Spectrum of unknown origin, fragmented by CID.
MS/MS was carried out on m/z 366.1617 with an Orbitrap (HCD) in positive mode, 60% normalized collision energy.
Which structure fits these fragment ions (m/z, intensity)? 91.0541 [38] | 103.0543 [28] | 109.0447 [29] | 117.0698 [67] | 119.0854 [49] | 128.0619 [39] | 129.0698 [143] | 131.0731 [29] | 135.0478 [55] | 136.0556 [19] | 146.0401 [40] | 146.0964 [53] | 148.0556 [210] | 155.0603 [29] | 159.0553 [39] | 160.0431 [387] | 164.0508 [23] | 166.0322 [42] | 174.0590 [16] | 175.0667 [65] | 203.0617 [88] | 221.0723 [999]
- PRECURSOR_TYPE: [M+H]+
- What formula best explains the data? C21H20FN3O2
- Deduced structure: Cc1cc(F)ccc1-n1ccc(C(=O)N2CCc3ccccc3C2CO)n1
